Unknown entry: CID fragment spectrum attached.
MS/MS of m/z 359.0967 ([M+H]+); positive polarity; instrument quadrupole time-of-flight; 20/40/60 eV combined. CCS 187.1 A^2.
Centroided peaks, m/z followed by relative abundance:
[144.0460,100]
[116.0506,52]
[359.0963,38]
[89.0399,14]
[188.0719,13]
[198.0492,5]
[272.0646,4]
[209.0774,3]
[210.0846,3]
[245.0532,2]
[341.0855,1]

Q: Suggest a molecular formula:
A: C19H16ClFN2O2
Q: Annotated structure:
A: N#CCc1cccc(C(=O)N2CCOC(c3ccc(F)c(Cl)c3)C2)c1
